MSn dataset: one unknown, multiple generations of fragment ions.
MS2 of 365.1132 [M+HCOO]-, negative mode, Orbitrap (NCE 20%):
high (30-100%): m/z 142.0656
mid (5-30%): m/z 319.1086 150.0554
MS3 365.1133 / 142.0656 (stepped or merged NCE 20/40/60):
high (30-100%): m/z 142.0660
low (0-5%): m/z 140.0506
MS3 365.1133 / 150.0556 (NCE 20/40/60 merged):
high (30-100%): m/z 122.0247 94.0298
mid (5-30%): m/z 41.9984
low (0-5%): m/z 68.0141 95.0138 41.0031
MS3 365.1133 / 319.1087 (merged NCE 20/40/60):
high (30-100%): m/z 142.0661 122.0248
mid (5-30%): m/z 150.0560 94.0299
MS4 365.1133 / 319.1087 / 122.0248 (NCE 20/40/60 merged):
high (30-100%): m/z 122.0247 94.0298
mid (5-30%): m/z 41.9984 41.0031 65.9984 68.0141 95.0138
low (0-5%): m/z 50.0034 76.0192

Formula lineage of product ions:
C20H17N2O5-, minus C10H9NO5 gives C10H8N-
C20H17N2O5-, minus C12H9NO3 gives C8H8NO2-
C20H17N2O5-, minus CH2O2 gives C19H15N2O3-, minus C13H11NO gives C6H4NO2-
{"formula": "C19H16N2O3", "smiles": "O=C(Nc1ccc2c(c1)OCCO2)Nc1cccc2ccccc12"}
